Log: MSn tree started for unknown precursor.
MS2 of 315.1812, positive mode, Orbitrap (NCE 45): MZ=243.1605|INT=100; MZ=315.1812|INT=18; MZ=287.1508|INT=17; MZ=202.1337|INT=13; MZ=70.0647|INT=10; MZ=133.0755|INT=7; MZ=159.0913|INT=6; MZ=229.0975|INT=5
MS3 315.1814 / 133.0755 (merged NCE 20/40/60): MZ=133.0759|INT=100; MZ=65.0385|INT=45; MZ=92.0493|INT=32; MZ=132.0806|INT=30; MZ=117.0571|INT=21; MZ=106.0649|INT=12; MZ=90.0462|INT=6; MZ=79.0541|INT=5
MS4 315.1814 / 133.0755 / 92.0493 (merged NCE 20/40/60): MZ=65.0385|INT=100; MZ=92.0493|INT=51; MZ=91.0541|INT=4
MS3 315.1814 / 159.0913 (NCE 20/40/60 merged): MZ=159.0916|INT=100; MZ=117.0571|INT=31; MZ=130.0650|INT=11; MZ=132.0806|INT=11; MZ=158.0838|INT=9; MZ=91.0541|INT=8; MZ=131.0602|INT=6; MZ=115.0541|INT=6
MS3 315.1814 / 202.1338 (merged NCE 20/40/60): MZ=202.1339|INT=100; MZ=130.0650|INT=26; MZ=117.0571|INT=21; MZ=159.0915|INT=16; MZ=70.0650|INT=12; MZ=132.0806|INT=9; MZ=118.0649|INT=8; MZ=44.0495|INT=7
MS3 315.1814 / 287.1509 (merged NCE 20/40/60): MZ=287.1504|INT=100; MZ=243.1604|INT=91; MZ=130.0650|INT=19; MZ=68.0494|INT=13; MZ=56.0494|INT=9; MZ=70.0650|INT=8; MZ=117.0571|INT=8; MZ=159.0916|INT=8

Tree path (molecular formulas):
C17H23N4O2+, minus C9H14N2O2 gives C8H9N2+, minus C2H3N gives C6H6N+
C17H23N4O2+, minus C7H12N2O2 gives C10H11N2+
C17H23N4O2+, minus C5H7NO2 gives C12H16N3+
C17H23N4O2+, minus C2H4 gives C15H19N4O2+
Adduct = [M+H]+
Formula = C17H22N4O2
Smiles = CCOC(=O)N1CCN(c2cc(C)nn2-c2ccccc2)CC1
